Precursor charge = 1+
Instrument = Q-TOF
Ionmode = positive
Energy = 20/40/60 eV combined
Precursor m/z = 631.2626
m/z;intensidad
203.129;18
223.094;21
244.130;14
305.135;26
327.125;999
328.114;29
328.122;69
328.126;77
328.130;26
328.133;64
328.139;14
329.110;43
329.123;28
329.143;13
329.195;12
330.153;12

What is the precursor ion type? [2M+Na]+
Predicted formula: C15H20N4OS
Product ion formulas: 327.125 C15H20N4NaOS+
Elucidated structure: O=C(C(C)SC)N1CCC(c2nnc3ccccn23)CC1
